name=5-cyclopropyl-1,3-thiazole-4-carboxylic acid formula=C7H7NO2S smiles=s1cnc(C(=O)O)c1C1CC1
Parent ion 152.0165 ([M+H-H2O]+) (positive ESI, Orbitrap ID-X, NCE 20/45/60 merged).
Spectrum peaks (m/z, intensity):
| m/z | rel. int. | ion |
|---|---|---|
| 152.0164 | 100 | C7H6NOS+ |
| 97.0103 | 77 |  |
| 124.0214 | 51 | C6H6NS+ |
| 53.0383 | 48 |  |
| 44.9792 | 27 |  |
| 80.0491 | 22 |  |
| 134.0055 | 22 | C7H4NS+ |
| 68.9790 | 9 | C3HS+ |
| 90.0334 | 8 |  |
| 63.0226 | 6 |  |
| 106.9946 | 4 | C6H3S+ |
| 108.0438 | 4 |  |
| 125.0051 | 3 |  |
| 81.0332 | 3 |  |
| 65.0383 | 3 |  |
